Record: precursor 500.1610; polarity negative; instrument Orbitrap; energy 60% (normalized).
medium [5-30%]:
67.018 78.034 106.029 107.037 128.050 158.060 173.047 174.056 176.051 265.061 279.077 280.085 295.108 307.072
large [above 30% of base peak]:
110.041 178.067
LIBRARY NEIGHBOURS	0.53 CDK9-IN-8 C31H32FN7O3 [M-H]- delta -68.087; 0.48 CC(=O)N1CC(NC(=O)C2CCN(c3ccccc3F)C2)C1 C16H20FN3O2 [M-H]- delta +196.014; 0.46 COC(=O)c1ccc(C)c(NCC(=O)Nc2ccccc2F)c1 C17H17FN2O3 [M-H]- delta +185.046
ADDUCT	[M-H]-
CANDIDATE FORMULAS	C15H28F5N5O6S (+0.5 ppm), C20H25F6N3O5 (-3.1 ppm), C28H24FN3O5 (-3.4 ppm), C16H32N5O9PS (+4.9 ppm); 187 CHNOPSFCl formulas within 5 ppm
FORMULA	C28H24FN3O5
PRECURSOR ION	C28H23FN3O5-
FRAGMENTS	307.072 C17H11N2O4-, 280.085 C16H12N2O3-, 110.041 C6H5FN-, 107.037 C6H5NO-, 78.034 C5H4N-
CLASS	Organic oxygen compounds > Organooxygen compounds > Ethers
SMILES	c1(OC)cc2nccc(Oc3ccc(NC(=O)C4(C(=O)Nc5ccc(F)cc5)CC4)cc3)c2cc1OC
NAME	Cabozantinib
